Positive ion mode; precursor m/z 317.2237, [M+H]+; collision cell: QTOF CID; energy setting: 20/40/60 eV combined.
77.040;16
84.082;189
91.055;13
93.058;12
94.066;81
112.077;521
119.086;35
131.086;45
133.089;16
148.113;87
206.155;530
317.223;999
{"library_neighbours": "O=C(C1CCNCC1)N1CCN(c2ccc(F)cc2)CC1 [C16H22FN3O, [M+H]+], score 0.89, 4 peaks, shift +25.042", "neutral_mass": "316.2151", "candidate_formulas": "C16H29FN2O3 (+0.6 ppm), C19H28N2O2 (+4.3 ppm), C16H32N2O2S (-6.4 ppm), C14H26F2N6 (-7.2 ppm), C12H25FN8O (+9.1 ppm); 13 CHNOPSFCl formulas within 10 ppm", "formula": "C19H28N2O2", "smiles": "Cc1ccc(C)c(C2CN(C(=O)C3CCNCC3)C(C)CO2)c1", "name": "2-(2,5-dimethylphenyl)-5-methyl-4-(piperidine-4-carbonyl)morpholine"}
